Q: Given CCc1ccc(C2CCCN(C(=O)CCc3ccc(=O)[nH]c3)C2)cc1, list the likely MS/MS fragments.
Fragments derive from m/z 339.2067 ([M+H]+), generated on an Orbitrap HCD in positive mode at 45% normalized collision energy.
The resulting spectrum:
peaks = [(108.044,100),(119.085,90),(190.159,80),(150.055,55),(84.080,49),(173.133,39),(70.065,28),(145.101,21),(188.143,9),(122.060,9),(339.208,8),(67.054,8),(172.076,6),(117.069,5),(131.086,5)]
